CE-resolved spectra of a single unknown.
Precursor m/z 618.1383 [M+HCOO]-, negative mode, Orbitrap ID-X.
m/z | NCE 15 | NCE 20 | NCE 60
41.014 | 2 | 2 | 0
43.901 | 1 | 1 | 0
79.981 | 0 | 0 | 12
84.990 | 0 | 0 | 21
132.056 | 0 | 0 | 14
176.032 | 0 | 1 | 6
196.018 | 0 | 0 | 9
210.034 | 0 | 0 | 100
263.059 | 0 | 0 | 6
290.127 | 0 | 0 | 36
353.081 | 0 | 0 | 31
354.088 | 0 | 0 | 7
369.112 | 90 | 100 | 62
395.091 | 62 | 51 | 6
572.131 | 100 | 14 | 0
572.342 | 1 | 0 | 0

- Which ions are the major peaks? 572.131 C25H21F3N7O4S-; 132.056 C7H6N3-; 84.990 CF3O-; 79.981 H2NO2S-
- Which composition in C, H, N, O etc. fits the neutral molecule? C25H22F3N7O4S
- Into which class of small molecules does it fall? Organic nitrogen compounds > Organonitrogen compounds > Amines
- Proposed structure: c1cc(N(C)c2ccnc(Nc3cccc(S(N)(=O)=O)c3)n2)ccc1NC(=O)Nc1ccc(OC(F)(F)F)cc1
